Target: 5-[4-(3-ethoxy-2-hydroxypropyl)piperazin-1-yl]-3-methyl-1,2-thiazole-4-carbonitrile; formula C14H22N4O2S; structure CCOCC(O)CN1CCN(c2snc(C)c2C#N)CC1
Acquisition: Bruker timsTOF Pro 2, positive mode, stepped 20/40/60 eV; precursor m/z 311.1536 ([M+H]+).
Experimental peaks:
70.0659 : 4% "C4H8N+"
150.0130 : 8% "C6H4N3S+"
165.0458 : 4%
178.0438 : 10% "C8H8N3S+"
191.0398 : 4% "C8H7N4S+"
205.0554 : 3% "C9H9N4S+"
206.0626 : 28%
221.0861 : 61% "C10H13N4S+"
247.1016 : 7% "C12H15N4S+"
265.1124 : 23% "C12H17N4OS+"
293.1437 : 4% "C14H21N4OS+"
311.1546 : 100% "C14H23N4O2S+"
CCS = 176.6
